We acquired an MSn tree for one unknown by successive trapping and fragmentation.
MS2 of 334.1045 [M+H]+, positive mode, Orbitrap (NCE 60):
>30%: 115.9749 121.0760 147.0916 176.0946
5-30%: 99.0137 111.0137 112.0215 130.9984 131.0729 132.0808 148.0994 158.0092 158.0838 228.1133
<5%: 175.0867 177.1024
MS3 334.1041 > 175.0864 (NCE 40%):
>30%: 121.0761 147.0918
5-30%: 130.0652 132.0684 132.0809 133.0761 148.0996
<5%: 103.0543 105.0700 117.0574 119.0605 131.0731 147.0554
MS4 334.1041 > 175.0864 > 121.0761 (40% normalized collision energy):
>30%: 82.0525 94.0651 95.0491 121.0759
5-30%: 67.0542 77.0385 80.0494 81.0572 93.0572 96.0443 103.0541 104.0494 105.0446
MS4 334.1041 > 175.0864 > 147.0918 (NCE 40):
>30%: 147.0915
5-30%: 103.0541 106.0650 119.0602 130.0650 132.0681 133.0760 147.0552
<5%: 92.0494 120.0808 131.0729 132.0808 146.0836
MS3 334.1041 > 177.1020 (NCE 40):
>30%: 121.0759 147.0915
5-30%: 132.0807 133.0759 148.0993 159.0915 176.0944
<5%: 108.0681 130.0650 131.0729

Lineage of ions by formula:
C16H20N3OS2+ -(C6H9NS2)-> C10H11N2O+ -(C3H2O)-> C7H9N2+
C16H20N3OS2+ -(C6H9NS2)-> C10H11N2O+ -(CO)-> C9H11N2+
C16H20N3OS2+ -(C6H7NS2)-> C10H13N2O+
{"formula": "C16H19N3OS2", "smiles": "N(Cc1ncc(CSC)s1)c1ccc2c(c1)CCCC(=O)N2"}
